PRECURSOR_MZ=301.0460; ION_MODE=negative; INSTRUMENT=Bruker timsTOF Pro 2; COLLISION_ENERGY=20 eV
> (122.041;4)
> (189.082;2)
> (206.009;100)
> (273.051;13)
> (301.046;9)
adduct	[M-H]-
formula	C12H12F2N2O3S
fragments	273.051 C11H11F2N2O2S-, 206.009 C7H6F2NO2S-
smiles	O=S(=O)(NCCc1cnoc1)c1ccc(C(F)F)cc1
